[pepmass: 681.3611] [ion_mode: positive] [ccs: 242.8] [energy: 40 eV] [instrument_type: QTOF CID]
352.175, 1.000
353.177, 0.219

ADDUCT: [2M+Na]+
FORMULA: C17H23N5O2
PRECURSOR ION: C34H46N10NaO4+
